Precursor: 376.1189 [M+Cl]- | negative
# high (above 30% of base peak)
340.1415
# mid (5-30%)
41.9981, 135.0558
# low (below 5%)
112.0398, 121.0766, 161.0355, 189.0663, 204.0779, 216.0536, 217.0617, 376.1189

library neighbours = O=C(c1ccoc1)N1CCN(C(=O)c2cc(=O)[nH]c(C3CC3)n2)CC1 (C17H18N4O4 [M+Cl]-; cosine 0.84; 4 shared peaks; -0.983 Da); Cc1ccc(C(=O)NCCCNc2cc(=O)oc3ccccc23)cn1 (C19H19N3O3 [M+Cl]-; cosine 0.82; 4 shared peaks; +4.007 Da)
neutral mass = 341.1488
formula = C17H19N5O3
fragments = 340.1415 C17H18N5O3-, 135.0558 C7H7N2O-, 41.9981 CNO-
diagnostic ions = 41.9981 = cyanate
smiles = n1(C)nccc1C1C(C(=O)Nc2cccc(C(N)=O)c2)CC(=O)N1C
instrument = Orbitrap ID-X, MSn scans merged into one pseudo-MS2
collision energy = NCE 15/20/40/60 merged
